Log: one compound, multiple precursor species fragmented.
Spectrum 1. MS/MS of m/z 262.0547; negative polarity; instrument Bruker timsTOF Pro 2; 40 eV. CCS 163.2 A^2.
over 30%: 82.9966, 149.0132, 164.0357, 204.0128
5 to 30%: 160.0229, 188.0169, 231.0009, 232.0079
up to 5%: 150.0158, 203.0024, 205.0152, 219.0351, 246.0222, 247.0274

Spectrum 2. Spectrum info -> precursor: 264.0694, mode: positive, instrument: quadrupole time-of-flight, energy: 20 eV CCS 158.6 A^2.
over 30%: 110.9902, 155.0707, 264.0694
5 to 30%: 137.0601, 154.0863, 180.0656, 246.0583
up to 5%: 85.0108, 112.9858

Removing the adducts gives 263.0620 from 262.0547 as [M-H]-, 263.0621 from 264.0694 as [M+H]+.
formula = C13H13NO3S
fragments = from the [M+H]+ precursor, 246.0583 C13H12NO2S+; 180.0656 C9H10NO3+; 154.0863 C8H12NO2+; 137.0601 C8H9O2+; 110.9902 C5H3OS+
smiles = COc1cc(NC(=O)c2ccsc2)cc(OC)c1
